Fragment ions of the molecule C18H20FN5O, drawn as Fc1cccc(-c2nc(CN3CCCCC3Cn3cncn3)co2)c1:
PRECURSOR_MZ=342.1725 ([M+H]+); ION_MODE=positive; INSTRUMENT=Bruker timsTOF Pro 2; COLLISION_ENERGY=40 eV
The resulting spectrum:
mz,intensity
96.081,3
101.039,4
121.045,100
123.024,3
148.056,71
176.051,75
219.092,2
273.140,22
CCS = 181.6
